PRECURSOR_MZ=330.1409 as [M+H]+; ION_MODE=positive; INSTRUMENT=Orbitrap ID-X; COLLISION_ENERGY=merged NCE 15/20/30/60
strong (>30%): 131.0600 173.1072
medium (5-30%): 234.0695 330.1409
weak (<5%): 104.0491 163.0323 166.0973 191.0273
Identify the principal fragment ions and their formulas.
173.1072 C11H13N2+, 131.0600 C8H7N2+
What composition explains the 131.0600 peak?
C8H7N2+
Formula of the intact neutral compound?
C18H17F2N3O
RDBE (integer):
11
Anyone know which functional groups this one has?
amide; benzene ring; pyrazole; aryl fluoride
Q: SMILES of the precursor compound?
CC(C)n1nc(CNC(=O)c2ccc(F)c(F)c2)c2ccccc21
Record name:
3,4-DIFLUORO-N-{[1-(PROPAN-2-YL)-1H-INDAZOL-3-YL]METHYL}BENZAMIDE
